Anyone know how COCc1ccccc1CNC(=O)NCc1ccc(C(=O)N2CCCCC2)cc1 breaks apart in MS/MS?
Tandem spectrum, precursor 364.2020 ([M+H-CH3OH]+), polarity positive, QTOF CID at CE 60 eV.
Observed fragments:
m/z = 65.0396, intensity = 2, id = C5H5+ | m/z = 77.0389, intensity = 24, id = C6H5+ | m/z = 84.0815, intensity = 3, id = C5H10N+ | m/z = 89.0383, intensity = 5, id = C7H5+ | m/z = 90.0486, intensity = 4, id = C7H6+ | m/z = 91.0547, intensity = 100, id = C7H7+ | m/z = 93.0703, intensity = 81, id = C7H9+ | m/z = 94.0778, intensity = 3, id = C7H10+ | m/z = 107.0487, intensity = 3, id = C7H7O+ | m/z = 118.0428, intensity = 2 | m/z = 118.0657, intensity = 3, id = C8H8N+ | m/z = 119.0472, intensity = 2 | m/z = 120.0814, intensity = 93, id = C8H10N+ | m/z = 132.0467, intensity = 2, id = C8H6NO+ | m/z = 160.0400, intensity = 11, id = C9H6NO2+ | m/z = 173.1212, intensity = 3, id = C12H15N+ | m/z = 174.1213, intensity = 4 | m/z = 174.1275, intensity = 7, id = C12H16N+
